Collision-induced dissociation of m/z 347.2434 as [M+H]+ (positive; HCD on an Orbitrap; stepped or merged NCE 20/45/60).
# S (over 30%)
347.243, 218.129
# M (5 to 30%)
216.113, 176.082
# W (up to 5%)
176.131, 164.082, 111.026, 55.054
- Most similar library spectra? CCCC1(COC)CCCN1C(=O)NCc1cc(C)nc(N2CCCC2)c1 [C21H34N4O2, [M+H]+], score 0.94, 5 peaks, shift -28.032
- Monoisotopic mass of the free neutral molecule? 346.2369
- Formula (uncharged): C19H30N4O2
- Which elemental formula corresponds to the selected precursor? C19H31N4O2+
- Structure, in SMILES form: CCC1(C)CN(C(=O)NCc2cc(C)nc(N3CCCC3)c2)CCO1
